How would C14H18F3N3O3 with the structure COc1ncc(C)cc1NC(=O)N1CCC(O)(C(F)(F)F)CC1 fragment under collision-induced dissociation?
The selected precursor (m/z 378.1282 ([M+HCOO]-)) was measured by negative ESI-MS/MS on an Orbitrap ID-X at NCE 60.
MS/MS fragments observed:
strong (>30%): 122.0480 [C6H6N2O-] 44.9977 68.9952 [CF3-] 41.9981 [CNO-] 137.0714 [C7H9N2O-]
medium (5-30%): 69.0341 [C4H5O-]
weak (<5%): 98.0607 [C5H8NO-] 41.0028 [C2HO-]
